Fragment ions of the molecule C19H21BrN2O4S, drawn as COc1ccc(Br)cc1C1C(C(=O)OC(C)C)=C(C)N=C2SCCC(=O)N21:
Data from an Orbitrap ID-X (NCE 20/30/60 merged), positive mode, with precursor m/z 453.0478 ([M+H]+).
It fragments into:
mass/charge  int
55.0176  48
155.0268  16
158.0721  14
185.0592  27
225.0330  13
262.9701  29
280.9811  48
314.0723  19
338.9797  21
392.9903  28
411.0008  34
453.0474  100
